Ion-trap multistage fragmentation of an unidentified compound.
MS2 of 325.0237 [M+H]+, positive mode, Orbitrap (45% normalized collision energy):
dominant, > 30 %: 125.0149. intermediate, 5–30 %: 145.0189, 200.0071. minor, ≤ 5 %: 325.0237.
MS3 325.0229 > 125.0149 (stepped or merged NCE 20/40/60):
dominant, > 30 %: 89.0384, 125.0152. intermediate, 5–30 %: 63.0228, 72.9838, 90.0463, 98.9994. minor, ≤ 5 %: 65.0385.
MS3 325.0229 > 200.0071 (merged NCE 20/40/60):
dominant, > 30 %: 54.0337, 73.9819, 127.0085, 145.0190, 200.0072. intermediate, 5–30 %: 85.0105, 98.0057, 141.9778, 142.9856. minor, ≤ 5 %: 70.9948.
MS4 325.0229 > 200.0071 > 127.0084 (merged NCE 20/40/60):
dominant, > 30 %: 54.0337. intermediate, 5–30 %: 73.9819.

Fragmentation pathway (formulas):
C14H14ClN2OS2+ -(C7H8N2OS2)-> C7H6Cl+
C14H14ClN2OS2+ -(C7H6Cl)-> C7H8N2OS2+
Q: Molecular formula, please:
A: C14H13ClN2OS2
Q: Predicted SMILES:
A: Cn1c(SCc2ccccc2Cl)nc2c(c1=O)SCC2
